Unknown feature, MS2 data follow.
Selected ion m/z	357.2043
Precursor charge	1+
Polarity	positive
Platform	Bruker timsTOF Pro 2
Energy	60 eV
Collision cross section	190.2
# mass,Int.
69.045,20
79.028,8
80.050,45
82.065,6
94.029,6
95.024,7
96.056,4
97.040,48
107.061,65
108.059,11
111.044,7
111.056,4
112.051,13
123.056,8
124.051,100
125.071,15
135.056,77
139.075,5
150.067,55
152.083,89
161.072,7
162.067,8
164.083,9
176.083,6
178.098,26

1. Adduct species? [M+H]+
2. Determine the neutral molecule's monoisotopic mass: 356.1961
3. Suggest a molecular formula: C18H24N6O2
4. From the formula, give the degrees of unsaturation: 10
5. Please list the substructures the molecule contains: amide, aniline nitrogen, piperidine, pyrimidine
6. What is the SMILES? CCn1ccnc(N2CCC(NC(=O)c3cnc(C)nc3C)CC2)c1=O
7. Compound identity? N-[1-(4-ethyl-3-oxo-3,4-dihydropyrazin-2-yl)piperidin-4-yl]-2,4-dimethylpyrimidine-5-carboxamide
